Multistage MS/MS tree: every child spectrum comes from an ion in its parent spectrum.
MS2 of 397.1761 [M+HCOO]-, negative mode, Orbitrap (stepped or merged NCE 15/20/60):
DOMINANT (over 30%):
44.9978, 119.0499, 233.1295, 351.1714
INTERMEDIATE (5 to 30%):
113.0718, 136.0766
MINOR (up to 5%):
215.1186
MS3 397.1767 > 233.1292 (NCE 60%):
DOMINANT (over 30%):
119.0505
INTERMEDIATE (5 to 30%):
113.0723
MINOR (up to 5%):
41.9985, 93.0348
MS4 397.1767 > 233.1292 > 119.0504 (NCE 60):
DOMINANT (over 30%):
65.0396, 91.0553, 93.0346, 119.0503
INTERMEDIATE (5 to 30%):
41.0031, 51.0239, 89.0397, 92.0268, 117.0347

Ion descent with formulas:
C22H25N2O5- -(C9H8O3)-> C13H17N2O2- -(C5H10N2O)-> C8H7O-
Q: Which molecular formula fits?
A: C21H24N2O3
Q: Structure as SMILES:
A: CC(NC(=O)C1CCCN1C(=O)Cc1ccccc1)c1cccc(O)c1
